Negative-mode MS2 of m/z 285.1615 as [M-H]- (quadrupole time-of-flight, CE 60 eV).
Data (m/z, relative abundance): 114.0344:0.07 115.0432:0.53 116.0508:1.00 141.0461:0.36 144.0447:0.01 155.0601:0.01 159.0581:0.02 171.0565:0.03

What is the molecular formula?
C17H22N2O2
Top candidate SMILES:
O=C(NCC(O)C1CCCCC1)c1cccc2[nH]ccc12
